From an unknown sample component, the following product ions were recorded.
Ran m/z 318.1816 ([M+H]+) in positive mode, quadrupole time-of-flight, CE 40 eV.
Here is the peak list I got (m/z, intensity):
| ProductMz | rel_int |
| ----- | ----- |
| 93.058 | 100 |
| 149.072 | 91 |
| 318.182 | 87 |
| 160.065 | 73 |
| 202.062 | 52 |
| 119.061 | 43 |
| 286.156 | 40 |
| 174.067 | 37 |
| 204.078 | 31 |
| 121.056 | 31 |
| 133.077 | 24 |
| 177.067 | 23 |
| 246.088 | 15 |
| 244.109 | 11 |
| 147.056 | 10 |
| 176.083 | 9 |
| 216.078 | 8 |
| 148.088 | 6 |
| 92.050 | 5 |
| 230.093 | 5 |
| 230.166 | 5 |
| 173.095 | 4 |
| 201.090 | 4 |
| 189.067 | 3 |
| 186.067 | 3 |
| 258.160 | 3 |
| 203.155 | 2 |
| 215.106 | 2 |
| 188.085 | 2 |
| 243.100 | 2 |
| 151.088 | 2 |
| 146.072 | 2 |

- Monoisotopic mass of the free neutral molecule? 317.1739
- State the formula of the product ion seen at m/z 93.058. C6H7N+
- For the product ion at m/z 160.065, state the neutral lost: C8H16NO2
- Elemental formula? C17H23N3O3
- Deduced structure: COC(CNC(=O)c1coc(-c2ccnc(C)c2)n1)CC(C)C
